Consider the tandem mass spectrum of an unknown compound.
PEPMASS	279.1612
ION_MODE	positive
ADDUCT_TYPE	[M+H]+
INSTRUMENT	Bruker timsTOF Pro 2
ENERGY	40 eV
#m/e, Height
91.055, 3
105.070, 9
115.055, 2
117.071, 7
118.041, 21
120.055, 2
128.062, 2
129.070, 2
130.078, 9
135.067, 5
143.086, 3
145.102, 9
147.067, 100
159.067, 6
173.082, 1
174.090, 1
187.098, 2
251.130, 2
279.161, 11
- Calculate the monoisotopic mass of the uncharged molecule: 278.1531
- Parent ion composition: C17H19N4+
- Write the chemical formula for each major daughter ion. 147.067 C7H7N4+, 145.102 C11H13+, 130.078 C10H10+, 118.041 C6H4N3+, 105.070 C8H9+
- Which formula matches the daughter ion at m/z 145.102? C11H13+
- Which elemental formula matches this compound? C17H18N4
- Can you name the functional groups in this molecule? aniline nitrogen; benzene ring; pyrrolidine; pyrimidine
- Any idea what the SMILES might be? c1(C2CCN(c3ncnc4[nH]ccc34)C2)ccccc1C
